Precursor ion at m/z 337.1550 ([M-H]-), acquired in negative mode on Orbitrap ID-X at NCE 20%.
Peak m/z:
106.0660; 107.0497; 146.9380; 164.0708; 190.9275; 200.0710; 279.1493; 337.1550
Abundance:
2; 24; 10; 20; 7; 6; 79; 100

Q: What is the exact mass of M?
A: 338.1630
Q: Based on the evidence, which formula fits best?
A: C20H22N2O3
Q: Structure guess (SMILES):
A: C(Oc1ccccc1C)C(=O)NCC1CC(=O)N(c2ccccc2)C1
